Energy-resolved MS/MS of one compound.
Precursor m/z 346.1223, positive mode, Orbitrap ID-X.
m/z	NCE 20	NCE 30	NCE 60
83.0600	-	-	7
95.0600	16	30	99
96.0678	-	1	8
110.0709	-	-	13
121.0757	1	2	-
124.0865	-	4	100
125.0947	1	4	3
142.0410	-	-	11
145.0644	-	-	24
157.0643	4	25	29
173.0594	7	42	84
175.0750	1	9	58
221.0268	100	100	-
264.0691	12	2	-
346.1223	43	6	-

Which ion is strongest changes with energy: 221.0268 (C11H9O3S+) at the low end, 124.0865 (C6H10N3+) at the high end.
Question: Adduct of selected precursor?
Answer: [M+H]+
Question: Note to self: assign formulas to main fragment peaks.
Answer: 264.0691 C13H14NO3S+; 221.0268 C11H9O3S+; 145.0644 C10H9O+; 124.0865 C6H10N3+; 110.0709 C5H8N3+; 95.0600 C5H7N2+
Question: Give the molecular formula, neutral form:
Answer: C17H19N3O3S
Question: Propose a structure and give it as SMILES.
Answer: COc1ccc(S(=O)(=O)N(C)Cc2cnn(C)c2)c2ccccc12
